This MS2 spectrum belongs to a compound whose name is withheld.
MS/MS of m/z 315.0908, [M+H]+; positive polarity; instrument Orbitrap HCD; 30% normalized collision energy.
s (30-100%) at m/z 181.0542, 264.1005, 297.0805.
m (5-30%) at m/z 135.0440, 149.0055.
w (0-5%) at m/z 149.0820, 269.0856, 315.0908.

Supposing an [M+H]+ ion, M works out to 315.0908 - 1.0073 = 314.0835 Da.
Neutral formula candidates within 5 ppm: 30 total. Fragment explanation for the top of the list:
C15H14N4O2S -0.7 ppm, 100%
C15H20ClO3P -1.1 ppm, 70%
C16H20Cl2O2 -1.6 ppm, 70%
The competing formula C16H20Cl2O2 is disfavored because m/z 149.0055, explained by C15H14N4O2S as C8H5OS+, is not a subformula ion of it.
C15H14N4O2S (-0.7 ppm, RDBE 11) gives the best fit to the product ions.
The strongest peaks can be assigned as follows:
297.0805 C15H13N4OS+, loss of water (H2O)
269.0856 C14H13N4S+, loss of formic acid (or H2O + CO) (CH2O2)
181.0542 C7H9N4S+, loss of C8H6O2
149.0055 C8H5OS+, loss of C7H10N4O
135.0440 C8H7O2+, loss of C7H8N4S
Possible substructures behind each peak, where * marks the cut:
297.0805 *C(=O)c1ccccc1CSc1nc2nc(C)cc(C)n2n1
269.0856 *c1ccccc1CSc1nc2nc(C)cc(C)n2n1
181.0542 *Sc1nc2nc(C)cc(C)n2n1
149.0055 *SCc1ccccc1C(*)=O
The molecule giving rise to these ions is Cc1cc(C)n2nc(SCc3ccccc3C(=O)O)nc2n1 (C15H14N4O2S).
